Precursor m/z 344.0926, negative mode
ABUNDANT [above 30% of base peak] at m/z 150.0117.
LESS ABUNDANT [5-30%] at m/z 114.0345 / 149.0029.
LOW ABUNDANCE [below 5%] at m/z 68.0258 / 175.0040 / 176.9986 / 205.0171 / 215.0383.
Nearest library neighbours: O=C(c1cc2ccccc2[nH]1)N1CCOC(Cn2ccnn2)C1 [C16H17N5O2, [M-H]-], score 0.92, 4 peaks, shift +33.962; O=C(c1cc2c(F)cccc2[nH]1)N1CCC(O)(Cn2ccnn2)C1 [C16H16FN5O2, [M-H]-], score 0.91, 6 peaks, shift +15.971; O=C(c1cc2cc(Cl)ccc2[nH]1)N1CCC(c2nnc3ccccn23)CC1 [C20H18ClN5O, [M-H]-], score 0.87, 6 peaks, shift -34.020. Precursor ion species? [M-H]-. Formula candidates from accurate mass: C16H16ClN5O2 (+1.8 ppm), C7H17F5N5O3P (+2.8 ppm), C14H12F5N5 (-4.1 ppm); 79 CHNOPSFCl formulas within 10 ppm. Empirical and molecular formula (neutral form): C16H16ClN5O2. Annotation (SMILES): O=C(c1cc2cc(Cl)ccc2[nH]1)N1CCOC(Cn2ccnn2)C1. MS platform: Bruker timsTOF Pro 2. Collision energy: 60 eV. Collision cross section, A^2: 177.7.
